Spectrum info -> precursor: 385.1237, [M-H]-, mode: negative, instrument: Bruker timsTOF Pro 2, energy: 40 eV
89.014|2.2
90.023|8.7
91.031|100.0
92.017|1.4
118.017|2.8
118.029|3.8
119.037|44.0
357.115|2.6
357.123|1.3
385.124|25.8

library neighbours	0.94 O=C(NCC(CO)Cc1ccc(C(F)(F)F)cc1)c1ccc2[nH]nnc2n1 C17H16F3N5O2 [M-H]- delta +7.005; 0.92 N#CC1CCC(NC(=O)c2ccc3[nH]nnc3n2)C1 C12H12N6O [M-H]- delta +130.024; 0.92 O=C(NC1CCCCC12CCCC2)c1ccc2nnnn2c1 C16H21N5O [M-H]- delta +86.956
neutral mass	386.1303
formula	C18H16F2N6O2
fragments	119.037 C5H3N4-
rdbe	13
smiles	O=C(NC1CCCN(Cc2ccc(F)cc2F)C1=O)c1ccc2[nH]nnc2n1
